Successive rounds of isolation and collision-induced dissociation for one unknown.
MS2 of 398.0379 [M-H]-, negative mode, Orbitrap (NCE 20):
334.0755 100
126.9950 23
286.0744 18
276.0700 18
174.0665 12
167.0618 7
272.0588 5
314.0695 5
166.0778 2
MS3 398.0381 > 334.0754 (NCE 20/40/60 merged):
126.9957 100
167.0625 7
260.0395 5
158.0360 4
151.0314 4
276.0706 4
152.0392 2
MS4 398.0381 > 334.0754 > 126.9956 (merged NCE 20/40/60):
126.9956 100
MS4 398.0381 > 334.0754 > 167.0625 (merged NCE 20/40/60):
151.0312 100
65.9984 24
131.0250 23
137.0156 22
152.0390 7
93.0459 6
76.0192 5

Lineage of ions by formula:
C16H14ClFN3O4S- -(O2S)-> C16H14ClFN3O2- -(C10H10FN3O)-> C6H4ClO-
C16H14ClFN3O4S- -(O2S)-> C16H14ClFN3O2- -(C8H6ClNO)-> C8H8FN2O-
Question: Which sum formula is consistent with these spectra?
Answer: C16H15ClFN3O4S
Question: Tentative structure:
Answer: CN1c2cc(F)c(NC(=O)COc3ccc(Cl)cc3)cc2N(C)S1(=O)=O
